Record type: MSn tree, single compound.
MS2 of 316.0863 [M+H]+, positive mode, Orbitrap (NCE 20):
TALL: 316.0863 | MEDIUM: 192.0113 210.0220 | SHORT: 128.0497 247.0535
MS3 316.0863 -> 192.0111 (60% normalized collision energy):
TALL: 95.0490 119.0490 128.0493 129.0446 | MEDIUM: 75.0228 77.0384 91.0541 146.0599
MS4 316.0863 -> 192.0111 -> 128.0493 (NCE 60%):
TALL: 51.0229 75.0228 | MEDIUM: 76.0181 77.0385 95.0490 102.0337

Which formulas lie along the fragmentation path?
C14H14N5O2S+ -(C5H8N4)-> C9H6NO2S+ -(O2S)-> C9H6N+
Top-ranked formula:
C14H13N5O2S
Suggested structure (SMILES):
O=S(=O)(c1cccc2cccnc12)N1CC(n2nccn2)C1
